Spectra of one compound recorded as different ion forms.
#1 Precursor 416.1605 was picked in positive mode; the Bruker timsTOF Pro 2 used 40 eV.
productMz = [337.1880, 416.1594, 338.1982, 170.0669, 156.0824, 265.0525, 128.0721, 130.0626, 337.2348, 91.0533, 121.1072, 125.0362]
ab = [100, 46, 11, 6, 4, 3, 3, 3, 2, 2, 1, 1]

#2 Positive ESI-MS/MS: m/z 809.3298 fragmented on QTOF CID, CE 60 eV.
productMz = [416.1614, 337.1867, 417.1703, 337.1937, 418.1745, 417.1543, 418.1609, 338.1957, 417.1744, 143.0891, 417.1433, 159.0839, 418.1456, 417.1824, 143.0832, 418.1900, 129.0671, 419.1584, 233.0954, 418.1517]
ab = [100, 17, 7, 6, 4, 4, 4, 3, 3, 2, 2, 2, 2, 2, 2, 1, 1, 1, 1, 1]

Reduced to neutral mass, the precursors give 393.1713 from 416.1605 as [M+Na]+, 393.1703 from 809.3298 as [2M+Na]+.
1. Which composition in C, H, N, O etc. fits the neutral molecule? C19H27N3O4S
2. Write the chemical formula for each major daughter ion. from the [M+Na]+ precursor, 338.1982 C19H27N2NaO2+; 337.1880 C19H26N2NaO2+
3. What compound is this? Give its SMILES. NS(=O)(=O)N1CCC(C(=O)NC2c3ccccc3CC23CCOCC3)CC1
